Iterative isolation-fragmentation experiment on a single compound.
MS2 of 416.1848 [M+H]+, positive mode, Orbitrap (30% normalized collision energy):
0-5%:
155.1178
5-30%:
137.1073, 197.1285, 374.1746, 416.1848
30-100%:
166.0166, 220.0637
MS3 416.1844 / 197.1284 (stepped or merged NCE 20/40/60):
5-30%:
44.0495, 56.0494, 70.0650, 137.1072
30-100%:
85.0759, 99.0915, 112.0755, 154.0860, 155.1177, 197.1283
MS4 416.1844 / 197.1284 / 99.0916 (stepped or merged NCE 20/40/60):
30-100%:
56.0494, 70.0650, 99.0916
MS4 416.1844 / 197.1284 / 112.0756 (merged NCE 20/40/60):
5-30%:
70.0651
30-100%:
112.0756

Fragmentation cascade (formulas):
C21H27ClN5O2+, minus C11H10ClN3 gives C10H17N2O2+, minus C5H6O2 gives C5H11N2+
C21H27ClN5O2+, minus C11H10ClN3 gives C10H17N2O2+, minus C4H7NO gives C6H10NO+
Q: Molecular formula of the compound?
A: C21H26ClN5O2
Q: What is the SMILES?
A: CC(=O)N1CCN(CC#CCOC2CCN(c3ncc(C#N)cc3Cl)CC2)CC1
Q: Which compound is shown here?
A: 6-(4-{[4-(4-acetylpiperazin-1-yl)but-2-yn-1-yl]oxy}piperidin-1-yl)-5-chloropyridine-3-carbonitrile
